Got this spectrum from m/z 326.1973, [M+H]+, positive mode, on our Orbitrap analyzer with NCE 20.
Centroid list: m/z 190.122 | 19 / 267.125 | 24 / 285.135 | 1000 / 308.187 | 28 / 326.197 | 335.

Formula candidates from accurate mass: C18H23N5O (-0.7 ppm), C10H27N7O3S (+1.3 ppm), C15H29F2NO2S (+4.0 ppm); 10 CHNOPSFCl formulas within 5 ppm. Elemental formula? C18H23N5O. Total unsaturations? 10. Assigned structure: C(C)CNC(=O)c1c(N)n(CC(C)C)c2nc3ccccc3nc12.
